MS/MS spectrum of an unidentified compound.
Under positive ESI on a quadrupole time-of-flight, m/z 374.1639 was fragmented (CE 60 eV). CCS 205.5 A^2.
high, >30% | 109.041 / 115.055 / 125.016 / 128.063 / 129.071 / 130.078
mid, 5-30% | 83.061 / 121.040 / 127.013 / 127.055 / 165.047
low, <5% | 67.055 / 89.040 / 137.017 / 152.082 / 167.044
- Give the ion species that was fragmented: [M+H]+
- Exact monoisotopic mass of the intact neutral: 373.1557
- Write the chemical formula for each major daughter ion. 130.078 C10H10+, 129.071 C10H9+, 128.063 C10H8+, 125.016 C7H6Cl+, 115.055 C9H7+
- Are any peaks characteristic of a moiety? 125.016 = chlorobenzyl
- Suggest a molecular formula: C20H24ClN3O2
- What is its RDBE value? 10
- Structure, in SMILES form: Cc1c(C(=O)NC2CC(c3ccc(Cl)cc3)C2)cnn1C1CCOCC1
- Putative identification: 5-methyl-1-(oxan-4-yl)-N-[(1r,3r)-3-(4-chlorophenyl)cyclobutyl]-1H-pyrazole-4-carboxamide
